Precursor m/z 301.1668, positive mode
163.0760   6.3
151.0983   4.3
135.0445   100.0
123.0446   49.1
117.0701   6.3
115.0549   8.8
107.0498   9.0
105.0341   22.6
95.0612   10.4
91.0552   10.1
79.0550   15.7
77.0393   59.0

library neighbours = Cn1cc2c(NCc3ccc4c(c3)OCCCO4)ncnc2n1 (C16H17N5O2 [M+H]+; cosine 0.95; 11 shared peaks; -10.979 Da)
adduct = [M+H]+
candidate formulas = C16H20N4O2 (+3.0 ppm), C11H21ClN8 (+5.8 ppm), C15H24O6 (+7.4 ppm); 25 CHNOPSFCl formulas within 10 ppm
formula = C16H20N4O2
fragments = 135.0445 C8H7O2+; 123.0446 C7H7O2+; 115.0549 C9H7+; 107.0498 C7H7O+; 105.0341 C7H5O+; 91.0552 C7H7+; 79.0550 C6H7+; 77.0393 C6H5+
smiles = CN(C)c1cc(NCc2ccc3c(c2)OCCCO3)ncn1
instrument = Bruker timsTOF Pro 2
collision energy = 60 eV
ccs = 175.0
